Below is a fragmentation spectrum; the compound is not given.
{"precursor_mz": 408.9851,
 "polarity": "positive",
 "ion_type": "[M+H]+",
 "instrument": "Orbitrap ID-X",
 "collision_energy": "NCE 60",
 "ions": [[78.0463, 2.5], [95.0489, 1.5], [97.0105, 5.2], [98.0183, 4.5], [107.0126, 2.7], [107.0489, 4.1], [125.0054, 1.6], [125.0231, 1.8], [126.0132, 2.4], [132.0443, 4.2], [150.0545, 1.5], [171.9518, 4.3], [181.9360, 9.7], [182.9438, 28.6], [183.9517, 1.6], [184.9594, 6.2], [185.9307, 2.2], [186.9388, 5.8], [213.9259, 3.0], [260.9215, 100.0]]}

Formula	C16H13BrN2O4S
Smiles	CS(=O)(=O)c1ccc(Br)c(C(=O)Nc2ccc3c(c2)C(=O)NC3)c1
